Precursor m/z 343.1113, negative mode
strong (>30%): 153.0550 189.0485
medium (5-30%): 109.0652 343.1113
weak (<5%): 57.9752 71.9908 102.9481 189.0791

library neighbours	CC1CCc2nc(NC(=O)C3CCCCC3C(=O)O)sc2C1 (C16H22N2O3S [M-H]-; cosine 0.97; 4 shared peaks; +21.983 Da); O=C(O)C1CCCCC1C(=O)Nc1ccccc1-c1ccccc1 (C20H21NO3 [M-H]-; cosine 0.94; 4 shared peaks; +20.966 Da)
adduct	[M-H]-
neutral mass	344.1195
formula	C18H20N2O3S
fragments	189.0485 C10H9N2S-, 153.0550 C8H9O3-, 109.0652 C7H9O-
rdbe	10
groups	carboxylic acid, amide, benzene ring, thiazole
smiles	n1c(-c2ccc(C)cc2)csc1NC(=O)C1CCCCC1C(=O)O
instrument	Orbitrap ID-X
collision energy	stepped or merged NCE 15/20/60
